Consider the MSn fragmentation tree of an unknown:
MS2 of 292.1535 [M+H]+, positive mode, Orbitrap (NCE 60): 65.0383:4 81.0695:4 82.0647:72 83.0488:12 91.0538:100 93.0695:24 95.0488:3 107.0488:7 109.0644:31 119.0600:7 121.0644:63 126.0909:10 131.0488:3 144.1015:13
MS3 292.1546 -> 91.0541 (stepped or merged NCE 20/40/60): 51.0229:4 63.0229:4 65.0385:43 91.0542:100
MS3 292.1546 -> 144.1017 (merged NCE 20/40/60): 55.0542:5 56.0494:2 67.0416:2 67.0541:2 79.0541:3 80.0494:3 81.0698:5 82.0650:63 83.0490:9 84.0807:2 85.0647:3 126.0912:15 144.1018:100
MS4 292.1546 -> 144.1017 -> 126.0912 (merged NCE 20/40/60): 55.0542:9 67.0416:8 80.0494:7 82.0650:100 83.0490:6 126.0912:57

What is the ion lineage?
C16H22NO4+ -(C9H15NO4)-> C7H7+
C16H22NO4+ -(C9H8O2)-> C7H14NO2+ -(H2O)-> C7H12NO+
Question: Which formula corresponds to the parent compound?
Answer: C16H21NO4
Question: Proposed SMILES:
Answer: COc1ccccc1CC(=O)N1CCC(CC(=O)O)CC1
